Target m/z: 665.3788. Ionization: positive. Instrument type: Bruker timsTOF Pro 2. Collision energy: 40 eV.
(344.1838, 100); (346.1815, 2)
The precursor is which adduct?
[2M+Na]+
MONOISOTOPIC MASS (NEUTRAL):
321.1940
Determine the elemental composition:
C18H27NO4
